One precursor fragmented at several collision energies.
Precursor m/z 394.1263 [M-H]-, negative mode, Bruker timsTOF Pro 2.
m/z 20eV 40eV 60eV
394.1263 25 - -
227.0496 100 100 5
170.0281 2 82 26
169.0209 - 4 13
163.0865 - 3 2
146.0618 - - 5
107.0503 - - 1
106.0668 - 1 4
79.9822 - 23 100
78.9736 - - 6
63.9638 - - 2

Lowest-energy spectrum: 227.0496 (C9H11N2O3S-) on top. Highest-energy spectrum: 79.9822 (H2NO2S-) on top.
1. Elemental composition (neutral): C18H25N3O3S2
2. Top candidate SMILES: Cc1ccc(S(N)(=O)=O)cc1C(=O)N(C)C(C)c1sc(C(C)C)nc1C
3. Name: N,2-dimethyl-N-{1-[4-methyl-2-(propan-2-yl)-1,3-thiazol-5-yl]ethyl}-5-sulfamoylbenzamide
